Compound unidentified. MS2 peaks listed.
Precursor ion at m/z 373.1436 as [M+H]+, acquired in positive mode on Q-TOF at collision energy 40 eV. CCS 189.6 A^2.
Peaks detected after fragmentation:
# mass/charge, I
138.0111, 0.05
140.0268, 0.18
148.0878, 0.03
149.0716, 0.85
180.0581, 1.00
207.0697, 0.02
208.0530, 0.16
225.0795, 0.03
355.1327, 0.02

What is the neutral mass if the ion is [M+H]+? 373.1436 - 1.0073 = 372.1363 Da.
Taking C19H21ClN4O2 from the 105 candidates at 10 ppm (+2.7 ppm error, RDBE 11).
Candidate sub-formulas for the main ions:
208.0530 C11H11ClNO+, loss of C8H11N3O
180.0581 C10H11ClN+, loss of C9H11N3O2
149.0716 C8H9N2O+, loss of C11H13ClN2O
148.0878 C8H10N3+, loss of C11H12ClNO2
140.0268 C7H7ClN+, loss of C12H15N3O2
138.0111 C7H5ClN+, loss of C12H17N3O2
Substructures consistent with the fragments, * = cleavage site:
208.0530 *C1CCCN(c2ccccc2Cl)C1=O
149.0716 *C(=O)c1[nH]nc2c1CCCC2
140.0268 *CN(*)c1ccccc1Cl
138.0111 *CN(*)c1ccccc1Cl
Output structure O=C(NC1CCCN(c2ccccc2Cl)C1=O)c1[nH]nc2c1CCCC2, formula C19H21ClN4O2.
